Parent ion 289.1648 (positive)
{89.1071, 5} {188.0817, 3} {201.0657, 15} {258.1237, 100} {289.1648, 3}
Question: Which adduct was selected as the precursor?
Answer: [M+H]+
Question: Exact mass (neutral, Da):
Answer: 288.1586
Question: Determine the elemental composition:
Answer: C15H20N4O2
Question: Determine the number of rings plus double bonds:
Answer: 8
Question: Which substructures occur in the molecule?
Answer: amide; methoxy; secondary amine; benzene ring; pyrazole
Question: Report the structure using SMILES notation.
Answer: N(C)CCN(C)C(=O)c1cn[nH]c1-c1ccc(OC)cc1
Question: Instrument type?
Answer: Orbitrap ID-X
Question: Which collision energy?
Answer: NCE 20%
